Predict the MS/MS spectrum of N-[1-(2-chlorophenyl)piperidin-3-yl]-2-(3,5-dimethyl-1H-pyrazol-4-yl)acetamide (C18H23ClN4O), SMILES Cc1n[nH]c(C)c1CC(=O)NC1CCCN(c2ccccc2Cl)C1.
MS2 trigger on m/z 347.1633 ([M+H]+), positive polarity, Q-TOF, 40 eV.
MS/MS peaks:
# large (30-100%)
194.0737; 109.0766
# medium (5-30%)
220.1452; 166.0421; 140.0267; 138.0110; 112.0762; 84.0808
# small (0-5%)
192.0584; 159.1049; 158.0966; 152.0266; 150.0563; 147.0556; 130.0650
